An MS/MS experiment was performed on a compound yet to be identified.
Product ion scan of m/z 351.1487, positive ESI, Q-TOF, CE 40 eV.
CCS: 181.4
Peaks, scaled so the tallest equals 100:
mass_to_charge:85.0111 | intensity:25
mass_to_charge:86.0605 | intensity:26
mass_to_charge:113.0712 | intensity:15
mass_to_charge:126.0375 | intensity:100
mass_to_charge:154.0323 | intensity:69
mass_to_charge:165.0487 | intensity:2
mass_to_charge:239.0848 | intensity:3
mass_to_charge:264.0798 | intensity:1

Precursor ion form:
[M+H]+
Neutral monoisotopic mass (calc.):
350.1413
Any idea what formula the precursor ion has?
C16H23N4O3S+
Main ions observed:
239.0848 C11H15N2O2S+, 154.0323 C7H8NOS+, 126.0375 C6H8NS+, 113.0712 C5H9N2O+, 86.0605 C4H8NO+
Give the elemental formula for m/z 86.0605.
C4H8NO+
Neutral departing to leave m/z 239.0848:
C5H8N2O
What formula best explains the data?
C16H22N4O3S
IHD?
8
Groups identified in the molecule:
amide, morpholine, thiazole
Inferred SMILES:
c1(C)sc(C)nc1CC(=O)N1CCOCC1c1nnc(C(C)C)o1
